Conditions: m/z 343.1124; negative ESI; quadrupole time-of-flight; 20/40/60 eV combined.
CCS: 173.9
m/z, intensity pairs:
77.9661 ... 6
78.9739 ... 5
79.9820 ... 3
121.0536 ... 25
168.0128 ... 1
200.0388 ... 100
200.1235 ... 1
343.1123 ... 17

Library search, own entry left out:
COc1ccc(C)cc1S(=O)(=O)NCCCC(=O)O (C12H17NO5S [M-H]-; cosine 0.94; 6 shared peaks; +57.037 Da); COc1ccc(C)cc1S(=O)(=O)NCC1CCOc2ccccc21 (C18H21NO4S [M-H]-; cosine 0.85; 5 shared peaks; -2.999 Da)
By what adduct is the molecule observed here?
[M-H]-
Molecular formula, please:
C18H20N2O3S
What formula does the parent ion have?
C18H19N2O3S-
MS2 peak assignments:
200.0388 C8H10NO3S-, 78.9739 HNO2S-, 77.9661 NO2S-
Structural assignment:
COc1ccc(C)cc1S(=O)(=O)NCCc1c[nH]c2ccccc12
